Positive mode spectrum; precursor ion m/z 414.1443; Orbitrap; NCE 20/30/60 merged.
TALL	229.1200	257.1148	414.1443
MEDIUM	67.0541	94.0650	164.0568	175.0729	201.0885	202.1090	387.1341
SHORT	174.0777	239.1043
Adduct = [M+H]+
Formula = C19H20ClN7O2
Smiles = Clc1ccc(OC)c(NC(=O)C2CCCN(c3cc(-n4cncn4)ncn3)C2)c1
